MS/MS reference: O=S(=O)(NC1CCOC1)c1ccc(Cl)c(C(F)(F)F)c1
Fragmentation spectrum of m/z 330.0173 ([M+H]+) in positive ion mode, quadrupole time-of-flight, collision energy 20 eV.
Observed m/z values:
70.065 ; intensité 0.339 "C4H8N+",
71.049 ; intensité 1.000 "C4H7O+",
226.954 ; intensité 0.267 "C7H3ClF3OS+",
242.949 ; intensité 0.388 "C7H3ClF3O2S+",
263.021 ; intensité 0.678 "C10H8F3NO2S+",
301.986 ; intensité 0.793 "C9H8ClF3NO3S+",
330.017 ; intensité 0.173 "C11H12ClF3NO3S+"
CCS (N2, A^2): 164.0
